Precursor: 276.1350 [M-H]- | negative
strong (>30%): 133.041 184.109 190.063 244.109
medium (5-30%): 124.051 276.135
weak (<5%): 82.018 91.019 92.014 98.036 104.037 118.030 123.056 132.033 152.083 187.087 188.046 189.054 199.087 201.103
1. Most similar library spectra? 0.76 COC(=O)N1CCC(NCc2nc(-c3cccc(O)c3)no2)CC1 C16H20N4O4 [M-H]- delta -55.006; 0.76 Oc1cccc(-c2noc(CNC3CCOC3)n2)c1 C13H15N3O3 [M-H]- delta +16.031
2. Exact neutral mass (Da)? 277.1426
3. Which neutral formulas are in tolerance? C12H21F2N3S (-0.5 ppm), C14H19N3O3 (-1.3 ppm), C9H20ClN7O (+1.8 ppm), C9H19F4N3O2 (+3.4 ppm), C12H24NO4P (-7.3 ppm); 11 CHNOPSFCl formulas within 10 ppm
4. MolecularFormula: C14H19N3O3
5. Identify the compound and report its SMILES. CCC(COC)NCc1nc(-c2cccc(O)c2)no1
6. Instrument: Bruker timsTOF Pro 2
7. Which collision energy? stepped 20/40/60 eV
8. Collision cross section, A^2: 173.2
